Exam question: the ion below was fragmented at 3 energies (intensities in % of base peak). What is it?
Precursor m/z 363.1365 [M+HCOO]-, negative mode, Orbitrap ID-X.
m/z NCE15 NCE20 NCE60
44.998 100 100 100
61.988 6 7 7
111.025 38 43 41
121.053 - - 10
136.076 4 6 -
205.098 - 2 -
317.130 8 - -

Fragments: 121.053 C7H7NO-, 111.025 C6H4FO-
Formula: C17H19FN2O3
Smiles: COc1ccc(C)cc1NC(=O)NCCOc1ccc(F)cc1
